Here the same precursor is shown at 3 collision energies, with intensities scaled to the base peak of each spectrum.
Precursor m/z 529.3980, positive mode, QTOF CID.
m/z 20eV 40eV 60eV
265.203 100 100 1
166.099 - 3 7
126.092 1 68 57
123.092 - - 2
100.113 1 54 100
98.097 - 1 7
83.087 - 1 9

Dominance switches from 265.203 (C14H25N4O+) to 100.113 (C6H14N+) across the collision energy range.
{"adduct": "[2M+H]+", "formula": "C14H24N4O", "smiles": "Cc1[nH]ncc1CCCNC(=O)N1CCCCC1C"}
